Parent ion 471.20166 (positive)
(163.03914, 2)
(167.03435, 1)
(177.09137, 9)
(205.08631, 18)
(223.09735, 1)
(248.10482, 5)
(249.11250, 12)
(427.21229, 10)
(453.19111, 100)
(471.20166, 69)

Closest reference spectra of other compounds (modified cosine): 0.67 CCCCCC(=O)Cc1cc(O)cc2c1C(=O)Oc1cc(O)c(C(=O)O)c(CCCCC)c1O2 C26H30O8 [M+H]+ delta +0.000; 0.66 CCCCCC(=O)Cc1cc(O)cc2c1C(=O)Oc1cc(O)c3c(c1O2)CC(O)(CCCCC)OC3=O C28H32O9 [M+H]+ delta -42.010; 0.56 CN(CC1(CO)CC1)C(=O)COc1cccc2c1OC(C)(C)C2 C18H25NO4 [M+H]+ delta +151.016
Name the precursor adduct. [M+H]+
Suggest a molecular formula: C26H30O8
Q: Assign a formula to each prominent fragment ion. 453.19111 C26H29O7+, 427.21229 C25H31O6+, 249.11250 C14H17O4+, 248.10482 C14H16O4+, 205.08631 C12H13O3+, 177.09137 C11H13O2+
Ontology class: Phenylpropanoids and polyketides / Isocoumarins and derivatives
SMILES: CCCCCc1cc2cc(O)cc(Oc3c(O)cc(O)c(C(=O)O)c3CCCCC)c2c(=O)o1
MS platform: Orbitrap ID-X
Energy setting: NCE 20
